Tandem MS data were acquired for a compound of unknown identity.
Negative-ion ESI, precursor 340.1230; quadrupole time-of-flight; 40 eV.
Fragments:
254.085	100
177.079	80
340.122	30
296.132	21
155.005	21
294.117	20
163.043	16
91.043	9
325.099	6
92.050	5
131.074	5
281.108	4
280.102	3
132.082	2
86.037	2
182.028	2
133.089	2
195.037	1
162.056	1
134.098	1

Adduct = [M-H]-
Neutral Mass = 341.1297
Precursor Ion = C16H22NO5S-
Fragments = 325.099 C15H19NO5S-, 296.132 C15H22NO3S-, 294.117 C15H20NO3S-, 254.085 C12H16NO3S-, 163.043 C6H11O3S-, 155.005 C6H5NO2S-, 92.050 C6H6N-, 91.043 C6H5N-
Neutral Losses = CH3 (a methyl radical) to 325.099, CO2 (carbon dioxide) to 296.132, CH2O2 (formic acid (or H2O + CO)) to 294.117
Formula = C16H23NO5S
Rdbe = 6
Groups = carboxylic acid, aniline nitrogen, sulfonamide, benzene ring
Name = 2-methyl-2-{4-[(oxan-2-yl)methanesulfonamido]phenyl}propanoic acid
Smiles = CC(C)(C(=O)O)c1ccc(NS(=O)(=O)CC2CCCCO2)cc1
